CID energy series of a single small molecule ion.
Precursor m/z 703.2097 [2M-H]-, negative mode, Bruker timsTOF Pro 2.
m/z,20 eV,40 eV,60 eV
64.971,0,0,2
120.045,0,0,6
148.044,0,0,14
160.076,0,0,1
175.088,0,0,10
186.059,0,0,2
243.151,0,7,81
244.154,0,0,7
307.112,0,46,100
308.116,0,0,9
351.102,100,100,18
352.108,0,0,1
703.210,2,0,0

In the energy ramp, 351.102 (C16H19N2O5S-) starts as the base peak and 307.112 (C15H19N2O3S-) ends as it.
Fragments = 351.102 C16H19N2O5S-; 307.112 C15H19N2O3S-; 148.044 C5H10NO2S-
Formula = C16H20N2O5S
Smiles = N1(C(=O)c2ccccc2)CC(S(=O)(=O)N2CCCC(C(=O)O)C2)C1
